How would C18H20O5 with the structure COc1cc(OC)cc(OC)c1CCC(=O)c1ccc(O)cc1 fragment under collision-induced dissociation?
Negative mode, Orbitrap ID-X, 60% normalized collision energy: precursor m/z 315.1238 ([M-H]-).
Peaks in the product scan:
m/z           intensidad
41.0029       3
82.0056       4
92.0263       100
93.0342       7
95.0134       17
106.0420      35
107.0497      3
108.0212      49
117.0341      2
120.0212      15
134.0369      68
147.0447      14
150.0318      3
165.0552      3
